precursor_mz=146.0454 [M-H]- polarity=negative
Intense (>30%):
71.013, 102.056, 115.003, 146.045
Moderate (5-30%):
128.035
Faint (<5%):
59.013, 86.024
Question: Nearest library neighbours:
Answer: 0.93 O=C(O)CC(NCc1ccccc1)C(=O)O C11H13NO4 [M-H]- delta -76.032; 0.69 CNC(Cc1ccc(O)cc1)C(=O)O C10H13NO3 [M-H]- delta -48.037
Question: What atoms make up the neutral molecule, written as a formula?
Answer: C5H9NO4
Question: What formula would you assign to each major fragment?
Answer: 115.003 C4H3O4-, 102.056 C4H8NO2-, 71.013 C3H3O2-
Question: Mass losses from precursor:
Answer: CH5N (methylamine) to 115.003, CO2 (carbon dioxide) to 102.056, C2H5NO2 (glycine) to 71.013
Question: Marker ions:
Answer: 59.013 = acetate or sugar cross-ring ion
Question: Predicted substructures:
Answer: carboxylic acid; secondary amine
Question: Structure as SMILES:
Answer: CNC(CC(=O)O)C(=O)O
Question: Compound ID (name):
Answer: N-methyl-D-aspartic acid
Question: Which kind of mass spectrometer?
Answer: Orbitrap ID-X
Question: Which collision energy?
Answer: merged NCE 20/30/60
